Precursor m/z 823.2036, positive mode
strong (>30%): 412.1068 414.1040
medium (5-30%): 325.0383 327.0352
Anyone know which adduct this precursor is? [2M+H]+. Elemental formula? C21H18ClN3O4. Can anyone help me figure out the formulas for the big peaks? 325.0383 C17H10ClN2O3+. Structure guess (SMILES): O=C(Nc1cccc(C(=O)N2CCOCC2)c1)c1cc(-c2cccc(Cl)c2)no1. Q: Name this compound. 3-(3-chlorophenyl)-N-[3-(morpholine-4-carbonyl)phenyl]-1,2-oxazole-5-carboxamide. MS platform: Bruker timsTOF Pro 2. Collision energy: 40 eV. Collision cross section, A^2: 284.8.
